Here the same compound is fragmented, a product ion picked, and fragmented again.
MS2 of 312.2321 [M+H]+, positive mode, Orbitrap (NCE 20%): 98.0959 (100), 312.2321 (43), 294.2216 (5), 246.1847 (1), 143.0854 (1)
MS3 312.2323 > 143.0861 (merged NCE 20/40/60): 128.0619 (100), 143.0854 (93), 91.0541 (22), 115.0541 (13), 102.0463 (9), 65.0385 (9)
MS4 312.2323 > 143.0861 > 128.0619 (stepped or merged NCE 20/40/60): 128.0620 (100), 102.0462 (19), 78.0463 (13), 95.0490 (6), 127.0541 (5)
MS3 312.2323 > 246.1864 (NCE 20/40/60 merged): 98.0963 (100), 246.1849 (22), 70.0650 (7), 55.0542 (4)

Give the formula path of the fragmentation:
C21H30NO+ -(C10H19NO)-> C11H11+ -(CH3)-> C10H8+
C21H30NO+ -(C5H6)-> C16H24NO+
Question: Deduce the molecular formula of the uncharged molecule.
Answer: C21H29NO
Question: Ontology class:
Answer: Amines
Question: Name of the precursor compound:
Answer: biperiden
Question: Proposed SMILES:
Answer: N1(CCC(O)(c2ccccc2)C2CC3C=CC2C3)CCCCC1
